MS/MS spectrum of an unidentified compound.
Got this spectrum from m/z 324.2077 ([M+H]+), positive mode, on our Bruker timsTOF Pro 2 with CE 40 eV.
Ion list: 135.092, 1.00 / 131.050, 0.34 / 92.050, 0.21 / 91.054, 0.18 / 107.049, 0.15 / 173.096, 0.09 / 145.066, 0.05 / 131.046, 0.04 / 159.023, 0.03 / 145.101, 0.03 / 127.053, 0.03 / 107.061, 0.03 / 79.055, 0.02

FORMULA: C20H25N3O
SMILES: CN(C)c1ncccc1CNC1CC2(CCC2)Oc2ccccc21
